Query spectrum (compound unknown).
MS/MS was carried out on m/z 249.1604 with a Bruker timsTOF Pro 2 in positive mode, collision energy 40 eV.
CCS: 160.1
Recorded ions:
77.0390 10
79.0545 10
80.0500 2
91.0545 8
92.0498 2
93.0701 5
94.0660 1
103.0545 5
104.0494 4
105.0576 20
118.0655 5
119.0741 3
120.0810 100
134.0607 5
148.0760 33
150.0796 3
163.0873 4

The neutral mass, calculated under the [M+H]+ assumption, is 249.1604 - 1.0073 = 248.1531 Da.
Got 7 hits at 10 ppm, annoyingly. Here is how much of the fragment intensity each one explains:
C7H20N8S -0.2 ppm, 8%
C11H21FN2O3 -2.0 ppm, 2%
C14H20N2O2 +2.6 ppm, 100%
C9H21ClN6 +6.0 ppm, 21%
C7H17FN8O +8.8 ppm, 90%
C14H20N2O2 explains the most fragment signal, so it is taken as the formula (+2.6 ppm, 6 rings plus double bonds).
Top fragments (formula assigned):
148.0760 C9H10NO+, loss of C5H11NO
120.0810 C8H10N+, loss of C6H11NO2
118.0655 C8H8N+, loss of C6H13NO2
105.0576 C7H7N+, loss of C7H14NO2
91.0545 C7H7+, loss of C7H14N2O2
79.0545 C6H7+, loss of C8H14N2O2
77.0390 C6H5+, loss of C8H16N2O2; phenyl
Annotated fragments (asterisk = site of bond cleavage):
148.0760 *C(=O)c1cccc(N(C)C)c1
120.0810 *c1cccc(N(C)C)c1
118.0655 *c1cccc(N(C)C)c1
79.0545 *c1cccc(*)c1
Hit: 3-(dimethylamino)-N-[(oxolan-2-yl)methyl]benzamide, C14H20N2O2, CN(C)c1cccc(C(=O)NCC2CCCO2)c1
